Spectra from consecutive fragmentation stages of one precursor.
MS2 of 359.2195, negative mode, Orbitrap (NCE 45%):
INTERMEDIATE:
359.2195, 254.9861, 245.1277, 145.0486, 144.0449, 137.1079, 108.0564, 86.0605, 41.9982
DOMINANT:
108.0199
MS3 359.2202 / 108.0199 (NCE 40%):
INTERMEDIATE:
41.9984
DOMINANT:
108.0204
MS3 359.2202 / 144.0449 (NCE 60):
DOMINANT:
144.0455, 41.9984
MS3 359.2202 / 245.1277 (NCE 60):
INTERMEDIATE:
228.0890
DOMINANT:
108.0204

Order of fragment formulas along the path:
C18H27N6O2-, minus C14H25N3O gives C4H2N3O-
C18H27N6O2-, minus C6H12NO gives C12H15N5O-
Adduct	[M-H]-
Formula	C18H28N6O2
Name	3-tert-butyl-1-methyl-N-{1-[2-(morpholin-4-yl)ethyl]-1H-pyrazol-4-yl}-1H-pyrazole-4-carboxamide
Smiles	C1COCCN1CCn1cc(NC(=O)c2cn(C)nc2C(C)(C)C)cn1
